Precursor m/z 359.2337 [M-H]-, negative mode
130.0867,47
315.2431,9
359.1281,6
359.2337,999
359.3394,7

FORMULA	C21H32N2O3
PRECURSOR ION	C21H31N2O3-
FRAGMENTS	130.0867 C6H12NO2-
SMILES	CCC(C)C(NC(=O)C(C)N1CCC(Cc2ccccc2)CC1)C(=O)O
INSTRUMENT	Orbitrap ID-X
COLLISION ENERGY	NCE 20%
